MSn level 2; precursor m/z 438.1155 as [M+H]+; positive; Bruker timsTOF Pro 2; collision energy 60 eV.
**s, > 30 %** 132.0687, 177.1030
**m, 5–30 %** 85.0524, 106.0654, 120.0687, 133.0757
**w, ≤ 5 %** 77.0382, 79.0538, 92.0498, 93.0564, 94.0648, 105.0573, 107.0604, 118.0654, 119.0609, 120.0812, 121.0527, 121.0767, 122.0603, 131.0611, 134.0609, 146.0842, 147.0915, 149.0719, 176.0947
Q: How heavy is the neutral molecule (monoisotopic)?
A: 437.1077
Q: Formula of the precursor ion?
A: C22H21ClN5OS+
Q: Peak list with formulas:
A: 177.1030 C10H13N2O+; 133.0757 C8H9N2+; 132.0687 C8H8N2+; 120.0687 C7H8N2+; 92.0498 C6H6N+
Q: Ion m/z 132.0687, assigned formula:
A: C8H8N2+
Q: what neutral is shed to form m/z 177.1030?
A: C12H8ClN3S
Q: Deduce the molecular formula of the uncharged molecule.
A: C22H20ClN5OS
Q: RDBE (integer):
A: 15
Q: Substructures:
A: aniline nitrogen, benzene ring, pyridine, morpholine, thiophene, pyrimidine, aryl chloride
Q: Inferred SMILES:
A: Clc1ccc(-c2csc3ncnc(NCc4ccc(N5CCOCC5)nc4)c23)cc1
Q: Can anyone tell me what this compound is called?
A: 5-(4-chlorophenyl)-N-{[6-(morpholin-4-yl)pyridin-3-yl]methyl}thieno[2,3-d]pyrimidin-4-amine
